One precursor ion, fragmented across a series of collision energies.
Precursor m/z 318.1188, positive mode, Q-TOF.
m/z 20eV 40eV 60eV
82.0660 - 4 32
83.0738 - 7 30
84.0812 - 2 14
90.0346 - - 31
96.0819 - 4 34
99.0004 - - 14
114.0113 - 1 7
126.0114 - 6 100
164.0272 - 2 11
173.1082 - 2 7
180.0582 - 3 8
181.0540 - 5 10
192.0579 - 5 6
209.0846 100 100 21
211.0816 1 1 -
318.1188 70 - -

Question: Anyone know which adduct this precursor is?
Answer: [M+H]+
Question: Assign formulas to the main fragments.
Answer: 96.0819 C6H10N+; 90.0346 C3H5FNO+; 84.0812 C5H10N+; 83.0738 C5H9N+; 82.0660 C5H8N+
Question: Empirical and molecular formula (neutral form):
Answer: C14H18ClF2N3O
Question: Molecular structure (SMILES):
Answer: O=C(NCC(F)F)C1CCCCN1Cc1ncccc1Cl
